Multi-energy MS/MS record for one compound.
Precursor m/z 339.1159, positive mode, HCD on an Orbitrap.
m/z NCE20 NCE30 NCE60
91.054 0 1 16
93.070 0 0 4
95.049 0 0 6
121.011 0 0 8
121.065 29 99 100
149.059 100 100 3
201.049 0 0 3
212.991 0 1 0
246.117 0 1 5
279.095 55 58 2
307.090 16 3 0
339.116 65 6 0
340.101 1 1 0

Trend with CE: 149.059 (C9H9O2+) dominant early, 121.065 (C8H9O+) dominant late.
Adduct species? [M+H]+. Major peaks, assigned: 307.090 C18H15N2OS+, 279.095 C17H15N2S+, 149.059 C9H9O2+, 121.065 C8H9O+, 91.054 C7H7+. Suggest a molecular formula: C19H18N2O2S. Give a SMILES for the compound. c1ccccc1C(Sc1nc2c(cc1C#N)CCCC2)C(=O)OC.
